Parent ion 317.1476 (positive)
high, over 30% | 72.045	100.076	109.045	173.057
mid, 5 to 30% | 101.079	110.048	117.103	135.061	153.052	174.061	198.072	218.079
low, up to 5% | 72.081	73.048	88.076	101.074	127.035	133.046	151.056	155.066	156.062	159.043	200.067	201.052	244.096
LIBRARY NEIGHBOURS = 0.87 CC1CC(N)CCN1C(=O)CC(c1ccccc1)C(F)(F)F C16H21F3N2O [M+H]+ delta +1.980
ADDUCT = [M+H]+
FORMULA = C15H19F3N2O2
RDBE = 6
GROUPS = amide; benzene ring; trifluoromethyl
SMILES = CN(C)C(=O)CCNC(=O)CC(c1ccccc1)C(F)(F)F
INSTRUMENT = Bruker timsTOF Pro 2
COLLISION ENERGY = 40 eV
CCS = 167.6
